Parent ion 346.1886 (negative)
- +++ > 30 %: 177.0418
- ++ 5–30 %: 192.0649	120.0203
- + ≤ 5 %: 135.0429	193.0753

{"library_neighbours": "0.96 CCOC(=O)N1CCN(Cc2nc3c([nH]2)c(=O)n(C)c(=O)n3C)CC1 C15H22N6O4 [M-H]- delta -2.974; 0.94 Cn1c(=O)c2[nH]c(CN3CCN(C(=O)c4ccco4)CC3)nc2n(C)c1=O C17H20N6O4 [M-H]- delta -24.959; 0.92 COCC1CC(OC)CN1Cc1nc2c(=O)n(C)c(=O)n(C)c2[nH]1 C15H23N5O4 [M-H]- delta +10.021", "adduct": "[M-H]-", "neutral_mass": "347.1957", "candidate_formulas": "C17H25N5O3 (+0.4 ppm), C9H27ClFN9O2 (-0.4 ppm), C17H28ClF2N3 (+5.5 ppm), C15H22FN9 (-6.7 ppm), C14H29N5O3S (-9.3 ppm); 22 CHNOPSFCl formulas within 10 ppm", "formula": "C17H25N5O3", "fragments": "177.0418 C7H5N4O2-", "smiles": "C1CCN(Cc2nc3c(=O)n(C)c(=O)n(C)c3[nH]2)CC1OCC1CC1", "instrument": "Bruker timsTOF Pro 2", "collision_energy": "60 eV", "ccs": "187.0"}
